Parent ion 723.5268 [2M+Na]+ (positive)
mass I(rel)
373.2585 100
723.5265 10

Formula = C19H34N4O2
Rdbe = 5
Instrument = Bruker timsTOF Pro 2
Collision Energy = 20 eV
Ccs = 282.6
